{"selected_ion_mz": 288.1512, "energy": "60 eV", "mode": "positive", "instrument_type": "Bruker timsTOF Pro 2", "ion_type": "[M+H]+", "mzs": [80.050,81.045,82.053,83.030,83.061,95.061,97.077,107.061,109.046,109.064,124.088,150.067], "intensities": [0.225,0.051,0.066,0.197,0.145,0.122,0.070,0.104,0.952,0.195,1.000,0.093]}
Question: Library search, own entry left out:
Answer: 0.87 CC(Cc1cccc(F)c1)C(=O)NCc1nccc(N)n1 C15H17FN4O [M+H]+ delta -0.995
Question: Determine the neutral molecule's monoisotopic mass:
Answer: 287.1434
Question: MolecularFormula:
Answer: C16H18FN3O
Question: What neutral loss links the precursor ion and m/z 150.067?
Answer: C9H11F
Question: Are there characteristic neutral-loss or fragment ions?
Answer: 109.046 = fluorobenzyl
Question: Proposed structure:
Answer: Cn1nc(C2CCC2)cc1NC(=O)Cc1cccc(F)c1
